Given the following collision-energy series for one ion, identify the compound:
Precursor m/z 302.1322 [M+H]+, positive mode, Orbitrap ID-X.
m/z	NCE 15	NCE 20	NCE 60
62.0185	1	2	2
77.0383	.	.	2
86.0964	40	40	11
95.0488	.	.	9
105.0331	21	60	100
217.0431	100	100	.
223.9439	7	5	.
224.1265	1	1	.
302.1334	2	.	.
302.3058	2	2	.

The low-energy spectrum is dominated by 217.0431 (C11H9N2OS+), the high-energy spectrum by 105.0331 (C7H5O+).
{"fragments": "217.0431 C11H9N2OS+, 105.0331 C7H5O+, 86.0964 C5H12N+", "formula": "C16H19N3OS", "smiles": "N(C(=O)c1ccccc1)c1ncc(CN2CCCCC2)s1"}
